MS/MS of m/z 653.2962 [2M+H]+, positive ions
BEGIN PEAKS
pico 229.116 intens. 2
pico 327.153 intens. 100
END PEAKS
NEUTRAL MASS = 326.1442
FORMULA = C16H20F2N2O3
INSTRUMENT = Bruker timsTOF Pro 2
COLLISION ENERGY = 20 eV
CCS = 245.0
